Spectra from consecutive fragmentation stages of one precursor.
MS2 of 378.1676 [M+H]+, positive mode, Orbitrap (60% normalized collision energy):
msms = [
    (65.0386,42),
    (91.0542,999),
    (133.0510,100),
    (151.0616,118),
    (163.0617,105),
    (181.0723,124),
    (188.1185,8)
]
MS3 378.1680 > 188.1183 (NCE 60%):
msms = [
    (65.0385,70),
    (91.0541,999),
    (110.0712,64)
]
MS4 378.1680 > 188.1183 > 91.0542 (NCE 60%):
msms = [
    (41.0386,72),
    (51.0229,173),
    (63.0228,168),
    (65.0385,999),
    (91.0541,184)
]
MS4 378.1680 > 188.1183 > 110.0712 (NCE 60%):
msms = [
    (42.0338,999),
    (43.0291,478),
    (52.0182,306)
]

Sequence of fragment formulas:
C19H20N7O2+ -(C8H6N4O2)-> C11H14N3+ -(C4H7N3)-> C7H7+
C19H20N7O2+ -(C8H6N4O2)-> C11H14N3+ -(C6H6)-> C5H8N3+
Formula: C19H19N7O2
Smiles: Cc1cc(NC(=O)Cn2cnc3c(cnn3C)c2=O)n(Cc2ccccc2)n1
